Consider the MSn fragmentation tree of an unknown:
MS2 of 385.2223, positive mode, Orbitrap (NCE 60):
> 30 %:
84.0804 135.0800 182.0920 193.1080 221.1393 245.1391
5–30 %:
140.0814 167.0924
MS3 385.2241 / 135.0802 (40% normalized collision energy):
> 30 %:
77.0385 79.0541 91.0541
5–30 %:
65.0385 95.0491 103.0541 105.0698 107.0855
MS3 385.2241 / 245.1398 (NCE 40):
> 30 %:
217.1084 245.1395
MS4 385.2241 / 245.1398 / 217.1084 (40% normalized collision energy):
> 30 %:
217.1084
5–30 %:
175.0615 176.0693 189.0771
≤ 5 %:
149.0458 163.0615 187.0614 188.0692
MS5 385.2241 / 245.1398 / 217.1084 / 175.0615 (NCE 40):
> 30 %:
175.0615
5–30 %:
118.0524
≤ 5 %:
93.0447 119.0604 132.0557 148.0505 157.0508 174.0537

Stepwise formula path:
C21H29N4O3+, minus C12H18N4O2 gives C9H11O+
C21H29N4O3+, minus C8H12O2 gives C13H17N4O+, minus C2H4 gives C11H13N4O+, minus C3H6 gives C8H7N4O+
1. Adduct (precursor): [M+H]+
2. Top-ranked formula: C21H28N4O3
3. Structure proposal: CCc1ccc(OCC(=O)Nc2cnn(CC)c(=O)c2N2CCCCC2)cc1
4. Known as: N-[1-ETHYL-6-OXO-5-(PIPERIDIN-1-YL)-1,6-DIHYDROPYRIDAZIN-4-YL]-2-(4-ETHYLPHENOXY)ACETAMIDE
